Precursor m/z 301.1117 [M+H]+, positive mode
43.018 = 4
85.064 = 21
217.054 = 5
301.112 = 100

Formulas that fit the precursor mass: C15H16N4OS (-0.2 ppm), C16H22Cl2O (-1.2 ppm), C12H14F2N4O3 (+3.4 ppm), C10H11F3N8 (-4.8 ppm); 22 CHNOPSFCl formulas within 5 ppm. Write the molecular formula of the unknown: C15H16N4OS. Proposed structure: n1c(SCC#N)nc(NCC2CCCO2)c2ccccc12. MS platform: Orbitrap ID-X. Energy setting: NCE 20%.
